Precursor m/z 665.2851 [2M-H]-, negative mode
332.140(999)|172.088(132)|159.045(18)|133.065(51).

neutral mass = 333.1477
formula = C20H19N3O2
smiles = c1(-n2ncc(C)c2NC(=O)C2CCOc3ccccc32)ccccc1
instrument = Bruker timsTOF Pro 2
collision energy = 20/40/60 eV combined
